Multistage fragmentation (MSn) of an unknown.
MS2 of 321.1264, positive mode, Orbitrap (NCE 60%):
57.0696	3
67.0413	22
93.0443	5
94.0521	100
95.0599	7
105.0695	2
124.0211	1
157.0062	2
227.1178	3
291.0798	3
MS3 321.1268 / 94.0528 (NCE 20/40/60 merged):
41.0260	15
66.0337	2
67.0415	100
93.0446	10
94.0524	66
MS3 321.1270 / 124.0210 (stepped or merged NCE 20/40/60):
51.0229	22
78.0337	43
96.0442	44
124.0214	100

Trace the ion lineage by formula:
C16H21N2O3S+, minus C11H15O3S gives C5H6N2+
Adduct	[M+H]+
Formula	C16H20N2O3S
Smiles	O=S(=O)(Nc1cccnc1)c1cc(C(C)(C)C)ccc1OC
Name	5-tert-butyl-2-methoxy-N-pyridin-3-ylbenzenesulfonamide
